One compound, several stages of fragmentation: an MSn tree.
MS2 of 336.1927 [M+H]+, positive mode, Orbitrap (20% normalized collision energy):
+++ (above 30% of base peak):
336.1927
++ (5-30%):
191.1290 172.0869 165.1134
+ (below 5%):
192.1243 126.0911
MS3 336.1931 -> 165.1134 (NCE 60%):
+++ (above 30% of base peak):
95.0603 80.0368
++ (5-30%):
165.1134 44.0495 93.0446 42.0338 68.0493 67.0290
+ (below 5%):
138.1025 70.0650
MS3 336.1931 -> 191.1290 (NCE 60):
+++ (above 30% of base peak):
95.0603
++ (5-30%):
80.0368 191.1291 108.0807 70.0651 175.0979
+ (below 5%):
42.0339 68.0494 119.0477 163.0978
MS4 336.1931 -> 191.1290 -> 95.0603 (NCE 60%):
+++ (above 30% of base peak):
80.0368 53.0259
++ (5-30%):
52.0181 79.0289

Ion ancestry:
C18H22N7+ -(C10H9N3)-> C8H13N4+
C18H22N7+ -(C8H7N3)-> C10H15N4+
formula	C18H21N7
smiles	CN(C)c1cc(N2CCN(c3ncnc4ccccc34)CC2)ncn1
